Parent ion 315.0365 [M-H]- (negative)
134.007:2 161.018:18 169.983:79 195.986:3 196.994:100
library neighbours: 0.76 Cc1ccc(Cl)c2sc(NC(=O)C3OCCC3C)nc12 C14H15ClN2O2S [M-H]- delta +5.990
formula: C16H13ClN2OS
fragments: 196.994 C8H6ClN2S-; 169.983 C7H5ClNS-; 161.018 C8H5N2S-
rdbe: 11
smiles: Cc1cc2sc(NC(=O)Cc3ccccc3)nc2cc1Cl
instrument: Orbitrap ID-X
collision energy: NCE 60
